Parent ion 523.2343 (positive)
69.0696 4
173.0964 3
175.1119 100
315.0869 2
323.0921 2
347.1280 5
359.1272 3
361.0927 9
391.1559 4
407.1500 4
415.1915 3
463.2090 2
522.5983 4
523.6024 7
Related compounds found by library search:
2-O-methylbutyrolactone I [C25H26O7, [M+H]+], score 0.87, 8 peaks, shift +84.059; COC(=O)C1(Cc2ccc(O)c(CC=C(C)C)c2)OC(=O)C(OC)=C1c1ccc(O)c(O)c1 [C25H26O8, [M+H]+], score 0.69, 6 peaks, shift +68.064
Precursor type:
[M+H]+
Molecule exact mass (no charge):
522.2254
Formula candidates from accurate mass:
C29H38ClF2O2P (+0.8 ppm), C24H36ClN6O3P (-0.9 ppm), C30H34O8 (+3.2 ppm); 168 CHNOPSFCl formulas within 5 ppm
Anyone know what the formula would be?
C30H34O8
Instrument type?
Orbitrap ID-X
Energy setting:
NCE 30
